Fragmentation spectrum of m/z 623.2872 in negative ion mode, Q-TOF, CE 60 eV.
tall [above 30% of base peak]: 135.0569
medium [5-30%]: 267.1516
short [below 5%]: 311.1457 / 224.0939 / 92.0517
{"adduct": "[2M-H]-", "neutral_mass": "312.1474", "formula": "C18H20N2O3", "rdbe": "10", "smiles": "Cc1ncc(C(=O)O)cc1C(=O)NCc1ccc(C(C)C)cc1"}
